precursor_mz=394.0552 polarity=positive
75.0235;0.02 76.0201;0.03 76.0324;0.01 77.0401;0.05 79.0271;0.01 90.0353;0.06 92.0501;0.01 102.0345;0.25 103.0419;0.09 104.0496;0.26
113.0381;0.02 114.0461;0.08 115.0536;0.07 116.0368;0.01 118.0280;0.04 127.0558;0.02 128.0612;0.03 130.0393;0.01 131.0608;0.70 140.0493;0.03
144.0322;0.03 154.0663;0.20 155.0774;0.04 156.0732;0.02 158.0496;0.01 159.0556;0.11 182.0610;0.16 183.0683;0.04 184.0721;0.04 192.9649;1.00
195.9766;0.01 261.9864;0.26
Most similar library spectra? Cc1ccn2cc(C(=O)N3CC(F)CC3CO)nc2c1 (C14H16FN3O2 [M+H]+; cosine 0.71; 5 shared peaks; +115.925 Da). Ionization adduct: [M+H]+. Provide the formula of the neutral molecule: C20H16BrN3O. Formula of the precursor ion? C20H17BrN3O+. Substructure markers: 77.0401 = phenyl. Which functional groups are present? amide, nitrile, benzene ring, aryl bromide. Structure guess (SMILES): N(C)(C(=O)c1ccc(-c2ccccc2Br)n1C)c1cccc(C#N)c1. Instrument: Bruker timsTOF Pro 2. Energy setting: 60 eV. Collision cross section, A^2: 185.0.
